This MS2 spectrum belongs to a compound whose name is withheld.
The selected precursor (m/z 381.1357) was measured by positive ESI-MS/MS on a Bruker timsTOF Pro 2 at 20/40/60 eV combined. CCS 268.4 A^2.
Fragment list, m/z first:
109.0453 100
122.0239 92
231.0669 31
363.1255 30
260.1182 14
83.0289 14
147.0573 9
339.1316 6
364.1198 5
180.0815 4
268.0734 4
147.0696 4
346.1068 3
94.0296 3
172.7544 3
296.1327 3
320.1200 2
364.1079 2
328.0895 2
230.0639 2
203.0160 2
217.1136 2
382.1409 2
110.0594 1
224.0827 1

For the [M+H]+ case the neutral comes to 381.1357 - 1.0073 = 380.1284 Da.
134 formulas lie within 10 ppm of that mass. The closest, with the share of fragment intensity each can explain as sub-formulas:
C20H17FN4O3 -0.1 ppm, 95%
C11H19F2N8O3P -0.4 ppm, 94%
C10H15F3N10O3 +0.9 ppm, 94%
C12H21FN6O5S +1.6 ppm, 94%
Chosen: C20H17FN4O3. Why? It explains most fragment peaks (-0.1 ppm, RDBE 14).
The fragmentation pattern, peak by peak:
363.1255 C20H16FN4O2+, loss of water (H2O)
268.0734 C14H10N3O3+, loss of C6H8FN
122.0239 C6H4NO2+, loss of C14H14FN3O
109.0453 C7H6F+, loss of C13H12N4O3; fluorobenzyl
Annotation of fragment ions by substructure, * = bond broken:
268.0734 *COc1ncccc1C(=O)Nc1cccc(NC(*)=O)c1
122.0239 *Oc1ncccc1C(*)=O
109.0453 *Cc1ccccc1F
The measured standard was N-[3-(carbamoylamino)phenyl]-2-[(2-fluorophenyl)methoxy]pyridine-3-carboxamide (C20H17FN4O3), SMILES NC(=O)Nc1cccc(NC(=O)c2cccnc2OCc2ccccc2F)c1.
